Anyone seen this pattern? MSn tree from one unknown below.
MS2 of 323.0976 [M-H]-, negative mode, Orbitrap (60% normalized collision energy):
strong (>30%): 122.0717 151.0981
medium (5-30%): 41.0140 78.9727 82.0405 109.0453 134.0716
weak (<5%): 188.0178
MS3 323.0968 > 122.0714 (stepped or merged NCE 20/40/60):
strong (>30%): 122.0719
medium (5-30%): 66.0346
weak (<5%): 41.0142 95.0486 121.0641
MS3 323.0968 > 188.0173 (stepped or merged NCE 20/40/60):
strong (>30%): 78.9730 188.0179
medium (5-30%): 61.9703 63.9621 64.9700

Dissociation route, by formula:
C14H16FN4O2S- -(C8H8FNO2S)-> C6H8N3-
{"formula": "C14H17FN4O2S", "smiles": "Cc1nc(C2CCCN2S(=O)(=O)Cc2cccc(F)c2)n[nH]1", "name": "3-{1-[(3-FLUOROPHENYL)METHANESULFONYL]PYRROLIDIN-2-YL}-5-METHYL-4H-1,2,4-TRIAZOLE"}
